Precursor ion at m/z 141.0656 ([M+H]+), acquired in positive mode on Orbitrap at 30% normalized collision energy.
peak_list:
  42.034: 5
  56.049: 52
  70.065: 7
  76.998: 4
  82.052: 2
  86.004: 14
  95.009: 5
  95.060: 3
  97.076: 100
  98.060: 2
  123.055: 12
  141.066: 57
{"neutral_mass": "140.0586", "fragments": "123.055 C6H7N2O+, 97.076 C5H9N2+, 95.060 C5H7N2+", "formula": "C6H8N2O2", "smiles": "Cc1c(C(=O)O)cnn1C", "name": "1,5-Dimethyl-1H-pyrazole-4-carboxylic acid"}
